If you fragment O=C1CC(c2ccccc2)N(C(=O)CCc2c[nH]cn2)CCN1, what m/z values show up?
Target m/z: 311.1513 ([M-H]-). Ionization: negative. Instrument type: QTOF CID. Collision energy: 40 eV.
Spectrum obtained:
|ProductMz|Abundance %|ion|
|---|---|---|
|67.0306|3|C3H3N2-|
|85.0409|3|C3H5N2O-|
|93.0453|5|C5H5N2-|
|103.0556|17|C8H7-|
|120.0564|48|C6H6N3-|
|121.0403|69|C6H5N2O-|
|131.0493|6|C9H7O-|
|134.0719|4|C7H8N3-|
|138.0675|29|C6H8N3O-|
|146.0613|11|C9H8NO-|
|164.0824|6|C8H10N3O-|
|172.0766|7|C11H10NO-|
|189.1037|100|C11H13N2O-|
|190.1021|2||
|231.1138|4|C13H15N2O2-|
Ion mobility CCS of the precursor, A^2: 173.5
